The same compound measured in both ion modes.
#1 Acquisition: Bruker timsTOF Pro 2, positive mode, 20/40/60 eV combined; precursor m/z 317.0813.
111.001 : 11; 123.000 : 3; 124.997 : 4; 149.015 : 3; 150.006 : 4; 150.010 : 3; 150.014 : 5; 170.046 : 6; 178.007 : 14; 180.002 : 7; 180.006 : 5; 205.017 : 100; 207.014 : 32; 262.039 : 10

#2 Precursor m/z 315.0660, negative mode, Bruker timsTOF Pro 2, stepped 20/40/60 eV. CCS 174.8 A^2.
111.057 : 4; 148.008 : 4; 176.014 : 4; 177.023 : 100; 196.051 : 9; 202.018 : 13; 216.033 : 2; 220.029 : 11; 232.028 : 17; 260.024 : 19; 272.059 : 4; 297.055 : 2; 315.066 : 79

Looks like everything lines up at 316.0740 from 317.0813 as [M+H]+; 316.0733 from 315.0660 as [M-H]- neutral.
1. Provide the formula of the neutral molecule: C15H13ClN4O2
2. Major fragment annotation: from the [M+H]+ precursor, 262.039 C12H9ClN3O2+; 205.017 C10H6ClN2O+; 111.001 C6H4Cl+
3. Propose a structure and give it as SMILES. C#CCNC(=O)CNC(=O)c1c[nH]nc1-c1cccc(Cl)c1
4. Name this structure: 2-{[3-(3-chlorophenyl)-1H-pyrazol-4-yl]formamido}-N-(prop-2-yn-1-yl)acetamide
